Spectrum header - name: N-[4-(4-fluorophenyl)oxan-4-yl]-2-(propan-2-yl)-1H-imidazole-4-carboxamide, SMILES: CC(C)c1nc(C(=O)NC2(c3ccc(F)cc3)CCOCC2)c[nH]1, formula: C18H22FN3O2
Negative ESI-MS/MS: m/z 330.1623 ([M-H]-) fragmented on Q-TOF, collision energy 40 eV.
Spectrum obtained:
# Mass|Abundance
94.054|8
109.077|100
134.072|2
152.083|27
204.113|3
330.163|20
